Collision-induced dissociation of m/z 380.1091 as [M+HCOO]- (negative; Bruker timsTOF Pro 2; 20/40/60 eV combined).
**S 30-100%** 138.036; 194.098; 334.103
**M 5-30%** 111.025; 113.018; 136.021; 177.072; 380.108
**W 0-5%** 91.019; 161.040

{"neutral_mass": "335.1104", "neutral_losses": "CH2O2 (formic acid from the adduct) to 334.103", "formula": "C16H18FN3O2S", "smiles": "CC1(C)CC(NC(=O)NCc2cscn2)c2ccc(F)cc2O1"}
